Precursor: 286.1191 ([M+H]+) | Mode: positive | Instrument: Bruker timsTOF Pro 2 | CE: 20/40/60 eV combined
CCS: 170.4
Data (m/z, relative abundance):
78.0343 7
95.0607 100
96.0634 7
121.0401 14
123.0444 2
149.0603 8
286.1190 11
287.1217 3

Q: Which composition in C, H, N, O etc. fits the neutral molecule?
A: C15H15N3O3
Q: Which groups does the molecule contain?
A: urea; benzene ring; pyridine
Q: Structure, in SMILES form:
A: O=C(NCc1ccc2c(c1)OCCO2)Nc1ccncc1
